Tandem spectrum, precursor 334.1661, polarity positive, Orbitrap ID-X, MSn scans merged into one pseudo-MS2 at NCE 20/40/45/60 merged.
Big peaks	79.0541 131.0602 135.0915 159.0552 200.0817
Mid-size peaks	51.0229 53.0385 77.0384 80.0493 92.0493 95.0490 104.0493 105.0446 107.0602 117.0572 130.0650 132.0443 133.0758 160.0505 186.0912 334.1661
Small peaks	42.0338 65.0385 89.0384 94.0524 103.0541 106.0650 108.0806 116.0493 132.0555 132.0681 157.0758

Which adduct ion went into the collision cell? [M+H]+
Formula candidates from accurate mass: C19H19N5O (-0.4 ppm), C13H26F3NO3S (+0.8 ppm), C19H27NS2 (+1.0 ppm), C11H21ClFN9 (-1.3 ppm), C16H20FN5O2 (-3.8 ppm); 18 CHNOPSFCl formulas within 5 ppm
Assigned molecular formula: C19H19N5O
Which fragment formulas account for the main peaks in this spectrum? 200.0817 C11H10N3O+; 135.0915 C8H11N2+; 131.0602 C8H7N2+
Telltale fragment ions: 77.0384 = phenyl
Total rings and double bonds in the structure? 13
Canonical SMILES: Cc1cc(NC(=O)c2ncnc3c2CCCC3)n(-c2ccccc2)n1
